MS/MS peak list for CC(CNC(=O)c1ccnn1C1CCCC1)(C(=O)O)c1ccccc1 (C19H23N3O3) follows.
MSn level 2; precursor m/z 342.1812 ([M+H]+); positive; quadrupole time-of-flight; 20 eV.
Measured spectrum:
124.051	27	C5H6N3O+
134.097	42	C9H12N+
228.114	999	C13H14N3O+
256.109	409	C14H14N3O2+
274.119	156	C14H16N3O3+
342.182	93	C19H24N3O3+
